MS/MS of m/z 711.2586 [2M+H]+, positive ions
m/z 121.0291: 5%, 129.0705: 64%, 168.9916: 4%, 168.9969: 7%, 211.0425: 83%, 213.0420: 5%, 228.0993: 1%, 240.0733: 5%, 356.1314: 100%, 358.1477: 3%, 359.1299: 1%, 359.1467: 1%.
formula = C20H21NO3S
smiles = CC(C)S(=O)(=O)c1ccc(C(=O)NC2C3Cc4ccccc4C32)cc1
name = rac-N-[(1R,1aS,6aS)-1H,1aH,6H,6aH-cyclopropa[a]inden-1-yl]-4-(propane-2-sulfonyl)benzamide
instrument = Bruker timsTOF Pro 2
collision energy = 20/40/60 eV combined
ccs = 279.5
